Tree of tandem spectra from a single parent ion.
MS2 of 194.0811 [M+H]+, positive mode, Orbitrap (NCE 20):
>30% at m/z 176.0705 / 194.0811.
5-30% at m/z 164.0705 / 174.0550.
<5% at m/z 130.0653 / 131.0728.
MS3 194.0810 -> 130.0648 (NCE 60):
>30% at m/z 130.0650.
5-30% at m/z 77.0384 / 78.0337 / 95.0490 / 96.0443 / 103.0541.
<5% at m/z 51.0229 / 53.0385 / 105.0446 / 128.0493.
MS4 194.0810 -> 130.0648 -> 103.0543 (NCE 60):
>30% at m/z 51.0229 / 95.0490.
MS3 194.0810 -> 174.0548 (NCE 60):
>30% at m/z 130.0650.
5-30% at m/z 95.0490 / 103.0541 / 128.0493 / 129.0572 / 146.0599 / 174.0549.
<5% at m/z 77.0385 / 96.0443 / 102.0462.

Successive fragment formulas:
C10H12NO3+ -(CH4O3)-> C9H8N+ -(CHN)-> C8H7+
C10H12NO3+ -(H4O)-> C10H8NO2+
FORMULA	C10H11NO3
SMILES	O=C(O)c1ccnc(C2CCCO2)c1
